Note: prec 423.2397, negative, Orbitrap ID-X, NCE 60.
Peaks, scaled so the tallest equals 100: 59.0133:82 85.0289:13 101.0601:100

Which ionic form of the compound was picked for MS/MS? [M-H]-. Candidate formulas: C21H36ClF3N2O (+0.4 ppm), C19H32F4N4O2 (+2.0 ppm), C23H36O7 (+2.1 ppm), C17H32N10OS (-2.7 ppm), C21H33FN4O4 (-3.8 ppm); 35 CHNOPSFCl formulas within 5 ppm. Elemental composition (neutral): C23H36O7. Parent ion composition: C23H35O7-. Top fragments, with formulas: 101.0601 C5H9O2-, 85.0289 C4H5O2-, 59.0133 C2H3O2-. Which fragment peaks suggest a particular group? 59.0133 = acetate or sugar cross-ring ion. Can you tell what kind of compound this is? Hydroxy acids and derivatives / Medium-chain hydroxy acids and derivatives. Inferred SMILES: CCC(C)C(=O)OC1CC(O)C=C2C=CC(C)C(CCC(O)CC(O)CC(=O)O)C21. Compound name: pravastatin. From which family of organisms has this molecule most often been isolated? Trichocomaceae.
